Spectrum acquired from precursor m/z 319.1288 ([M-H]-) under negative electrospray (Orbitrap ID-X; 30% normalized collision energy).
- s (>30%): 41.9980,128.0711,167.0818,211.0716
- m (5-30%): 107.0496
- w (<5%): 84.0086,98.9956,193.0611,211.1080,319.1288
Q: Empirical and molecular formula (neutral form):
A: C16H20N2O5
Q: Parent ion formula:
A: C16H19N2O5-
Q: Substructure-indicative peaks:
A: 41.9980 = cyanate
Q: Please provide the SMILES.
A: CC1(C(=O)O)CCCN1C(=O)CNC(=O)OCc1ccccc1
